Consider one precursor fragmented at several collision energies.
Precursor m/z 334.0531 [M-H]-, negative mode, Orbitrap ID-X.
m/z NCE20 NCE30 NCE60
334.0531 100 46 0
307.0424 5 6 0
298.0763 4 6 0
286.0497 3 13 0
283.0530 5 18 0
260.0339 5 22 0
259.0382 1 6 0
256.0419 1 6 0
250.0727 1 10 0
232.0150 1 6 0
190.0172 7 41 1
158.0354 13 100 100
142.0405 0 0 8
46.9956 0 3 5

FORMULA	C14H14ClN5OS
SMILES	CSCCNc1cnn(-c2nc3ccccc3[nH]2)c(=O)c1Cl
